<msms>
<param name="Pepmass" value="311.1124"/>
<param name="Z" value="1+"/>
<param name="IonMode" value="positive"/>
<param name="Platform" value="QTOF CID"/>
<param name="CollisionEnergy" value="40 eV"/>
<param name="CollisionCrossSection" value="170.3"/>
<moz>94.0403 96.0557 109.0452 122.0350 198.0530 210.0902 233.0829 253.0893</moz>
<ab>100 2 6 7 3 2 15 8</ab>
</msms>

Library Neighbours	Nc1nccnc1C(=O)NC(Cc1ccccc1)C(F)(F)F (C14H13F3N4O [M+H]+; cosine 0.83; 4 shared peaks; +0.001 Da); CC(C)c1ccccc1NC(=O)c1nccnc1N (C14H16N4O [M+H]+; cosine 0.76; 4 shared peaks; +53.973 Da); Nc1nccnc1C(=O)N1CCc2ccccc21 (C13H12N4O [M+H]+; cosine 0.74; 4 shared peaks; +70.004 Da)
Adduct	[M+H]+
Neutral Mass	310.1041
Formula	C14H13F3N4O
Smiles	Nc1nccnc1C(=O)Nc1ccccc1CCC(F)(F)F
